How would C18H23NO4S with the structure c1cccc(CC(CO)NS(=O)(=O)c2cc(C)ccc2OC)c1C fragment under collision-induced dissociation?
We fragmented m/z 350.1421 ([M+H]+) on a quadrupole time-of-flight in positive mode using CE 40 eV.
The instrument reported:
-----
77.0394[18] <C6H5+>
91.0549[88] <C7H7+>
93.0705[26] <C7H9+>
105.0704[100] <C8H9+>
109.0654[6] <C7H9O+>
131.0860[54] <C10H11+>
137.0604[12]
185.0272[20] <C8H9O3S+>
-----
CCS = 174.8
